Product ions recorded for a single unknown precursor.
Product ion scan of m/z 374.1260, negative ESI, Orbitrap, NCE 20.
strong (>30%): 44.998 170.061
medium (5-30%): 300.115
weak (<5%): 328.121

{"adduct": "[M+HCOO]-", "neutral_losses": "CH2O2 (formic acid from the adduct) to 328.121", "formula": "C19H15N5O", "smiles": "O=C(NCc1cn(-c2cccnc2)nn1)c1cccc2ccccc12"}
